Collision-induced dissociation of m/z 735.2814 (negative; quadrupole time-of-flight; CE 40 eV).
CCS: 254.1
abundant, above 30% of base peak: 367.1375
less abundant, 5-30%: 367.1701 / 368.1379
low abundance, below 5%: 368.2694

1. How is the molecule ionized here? [2M-H]-
2. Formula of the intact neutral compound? C20H18F2N4O
3. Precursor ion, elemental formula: C40H35F4N8O2-
